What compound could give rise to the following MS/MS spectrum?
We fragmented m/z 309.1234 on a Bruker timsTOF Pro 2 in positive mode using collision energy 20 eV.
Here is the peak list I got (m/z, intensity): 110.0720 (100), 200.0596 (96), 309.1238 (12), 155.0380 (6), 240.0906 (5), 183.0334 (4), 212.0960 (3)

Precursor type [M+H]+; M(neutral) = 309.1234 - 1.0073 = 308.1161 Da.
Of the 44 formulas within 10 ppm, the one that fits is C13H17ClN6O (+2.9 ppm, RDBE 8).
Reading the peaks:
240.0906 C11H15ClN3O+, loss of C2H3N3
200.0596 C8H11ClN3O+, loss of C5H7N3
183.0334 C8H8ClN2O+, loss of C5H10N4
155.0380 C7H8ClN2+, loss of C6H10N4O
110.0720 C5H8N3+, loss of C8H10ClN3O
Substructures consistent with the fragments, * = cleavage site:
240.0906 *C(C)(C)NC(=O)c1nc(C(C)C)ncc1Cl
200.0596 *NC(=O)c1nc(C(C)C)ncc1Cl
183.0334 *C(=O)c1nc(C(C)C)ncc1Cl
155.0380 *c1nc(C(C)C)ncc1Cl
The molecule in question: 5-chloro-2-(propan-2-yl)-N-[2-(4H-1,2,4-triazol-3-yl)propan-2-yl]pyrimidine-4-carboxamide (C13H17ClN6O), SMILES CC(C)c1ncc(Cl)c(C(=O)NC(C)(C)c2nnc[nH]2)n1.
